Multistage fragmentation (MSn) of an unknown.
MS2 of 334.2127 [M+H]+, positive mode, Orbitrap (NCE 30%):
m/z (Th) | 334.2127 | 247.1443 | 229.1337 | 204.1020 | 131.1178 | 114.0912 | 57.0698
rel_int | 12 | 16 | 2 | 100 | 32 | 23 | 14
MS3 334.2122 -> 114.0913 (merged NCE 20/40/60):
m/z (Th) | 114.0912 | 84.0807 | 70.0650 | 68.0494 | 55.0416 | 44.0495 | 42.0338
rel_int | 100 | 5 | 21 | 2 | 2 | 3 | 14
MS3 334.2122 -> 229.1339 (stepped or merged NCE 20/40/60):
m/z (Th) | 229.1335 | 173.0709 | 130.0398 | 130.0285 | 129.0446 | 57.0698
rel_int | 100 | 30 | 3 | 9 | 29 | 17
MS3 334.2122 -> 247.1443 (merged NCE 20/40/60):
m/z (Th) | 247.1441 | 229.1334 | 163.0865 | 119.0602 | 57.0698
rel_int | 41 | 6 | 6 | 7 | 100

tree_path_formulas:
C18H28N3O3+ -(C12H16N2O2)-> C6H12NO+
C18H28N3O3+ -(C4H11NO2)-> C14H17N2O+
C18H28N3O3+ -(C4H9NO)-> C14H19N2O2+
What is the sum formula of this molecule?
C18H27N3O3
Write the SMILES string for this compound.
CC(C)(C)C(=O)Nc1ccccc1C(=O)NCCN1CCOCC1
Which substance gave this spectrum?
2-[(2,2-dimethylpropanoyl)amino]-N-[2-(4-morpholinyl)ethyl]benzamide
